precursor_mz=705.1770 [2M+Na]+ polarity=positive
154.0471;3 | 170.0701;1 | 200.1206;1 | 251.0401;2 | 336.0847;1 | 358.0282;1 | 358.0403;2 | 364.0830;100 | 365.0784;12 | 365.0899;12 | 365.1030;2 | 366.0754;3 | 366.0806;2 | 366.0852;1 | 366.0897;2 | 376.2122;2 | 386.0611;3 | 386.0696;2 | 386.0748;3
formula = C15H19NO6S
fragments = 364.0830 C15H19NNaO6S+
smiles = C1COC(C(=O)O)CN1S(=O)(=O)c1cccc2c1OC(C)(C)C2
name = 4-[(2,2-dimethyl-2,3-dihydro-1-benzofuran-7-yl)sulfonyl]morpholine-2-carboxylic acid
instrument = Bruker timsTOF Pro 2
collision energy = 60 eV
ccs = 252.3
